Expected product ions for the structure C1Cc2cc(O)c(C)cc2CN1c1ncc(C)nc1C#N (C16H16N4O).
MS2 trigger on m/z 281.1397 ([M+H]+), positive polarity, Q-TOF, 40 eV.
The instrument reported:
|ProductMz|rel_int|Annotation|
|-----|-----|-----|
|147.070|100||
|119.086|60|C9H11+|
|162.092|59|C10H12NO+|
|265.109|42|C15H13N4O+|
|254.129|40|C15H16N3O+|
|120.056|40|C6H6N3+|
|93.045|28|C5H5N2+|
|135.067|25|C6H7N4+|
|135.080|22|C9H11O+|
|91.055|20|C7H7+|
|145.065|19|C10H9O+|
|108.056|15|C5H6N3+|
